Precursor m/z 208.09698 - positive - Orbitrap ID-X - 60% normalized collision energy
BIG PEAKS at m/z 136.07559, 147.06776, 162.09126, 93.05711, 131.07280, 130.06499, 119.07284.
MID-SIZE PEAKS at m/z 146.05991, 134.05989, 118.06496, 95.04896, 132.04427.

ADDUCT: [M+H]+
NEUTRAL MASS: 207.0895
PRECURSOR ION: C11H14NO3+
FRAGMENTS: 162.09126 C10H12NO+, 147.06776 C9H9NO+, 136.07559 C8H10NO+, 131.07280 C9H9N+, 93.05711 C6H7N+
NEUTRAL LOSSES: CH2O2 (formic acid (or H2O + CO)) to 162.09126
FORMULA: C11H13NO3
RDBE: 6
GROUPS: carboxylic acid, methoxy, aniline nitrogen, benzene ring
SMILES: COc1ccc2c(c1)NC(C(=O)O)CC2
NAME: 7-Methoxy-1,2,3,4-tetrahydroquinoline-2-carboxylic acid
